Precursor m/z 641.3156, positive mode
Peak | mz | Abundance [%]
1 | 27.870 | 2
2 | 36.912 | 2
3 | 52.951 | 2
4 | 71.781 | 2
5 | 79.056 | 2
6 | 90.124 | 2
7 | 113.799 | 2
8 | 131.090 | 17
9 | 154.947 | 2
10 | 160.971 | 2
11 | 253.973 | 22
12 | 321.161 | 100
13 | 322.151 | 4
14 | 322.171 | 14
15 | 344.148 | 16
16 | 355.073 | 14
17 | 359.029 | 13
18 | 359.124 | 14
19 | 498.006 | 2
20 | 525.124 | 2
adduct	[2M+H]+
neutral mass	320.1536
formula	C17H21FN2O3
precursor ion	C34H43F2N4O6+
fragments	321.161 C17H22FN2O3+
groups	carboxylic acid, urea, benzene ring, piperidine, aryl fluoride
smiles	O=C(O)C1CCCN(C(=O)NC2CC(c3cccc(F)c3)C2)C1
instrument	Bruker timsTOF Pro 2
collision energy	20/40/60 eV combined
ccs	232.9
